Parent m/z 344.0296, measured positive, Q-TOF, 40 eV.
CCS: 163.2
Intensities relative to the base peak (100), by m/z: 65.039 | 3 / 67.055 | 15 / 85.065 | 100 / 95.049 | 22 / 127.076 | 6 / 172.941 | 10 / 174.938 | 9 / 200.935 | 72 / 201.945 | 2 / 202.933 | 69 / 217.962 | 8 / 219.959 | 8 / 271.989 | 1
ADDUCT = [M+H]+
FORMULA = C14H15BrFNO3
SMILES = COC(=O)CC(NC(=O)c1cc(F)ccc1Br)C1CC1
